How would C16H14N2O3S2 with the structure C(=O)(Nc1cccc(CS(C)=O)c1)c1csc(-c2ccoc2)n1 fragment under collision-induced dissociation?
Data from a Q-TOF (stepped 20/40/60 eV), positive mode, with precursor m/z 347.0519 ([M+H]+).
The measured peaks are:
+++, over 30%	283.0541 [C15H11N2O2S+], 162.0377
++, 5 to 30%	285.0542, 255.0589 [C14H11N2OS+], 240.0426, 190.0324, 177.9963 [C8H4NO2S+], 175.0090, 147.0267, 135.0266 [C8H7S+], 132.0449 [C8H6NO+], 130.0656
